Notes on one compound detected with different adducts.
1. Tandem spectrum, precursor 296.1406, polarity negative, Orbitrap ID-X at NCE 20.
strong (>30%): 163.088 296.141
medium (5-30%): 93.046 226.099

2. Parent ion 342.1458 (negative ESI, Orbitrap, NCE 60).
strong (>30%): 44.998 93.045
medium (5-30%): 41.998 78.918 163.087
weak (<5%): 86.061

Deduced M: 297.1479 from 296.1406 as [M-H]-, 297.1476 from 342.1458 as [M+HCOO]-.
- State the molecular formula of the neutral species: C17H19N3O2
- Assign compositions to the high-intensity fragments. from the [M+HCOO]- precursor, 163.087 C9H11N2O-; 93.045 C5H5N2-; 41.998 CNO-
- Putative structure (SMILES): c1ccccc1CNC(=O)c1ccnc(NC(=O)C(C)C)c1
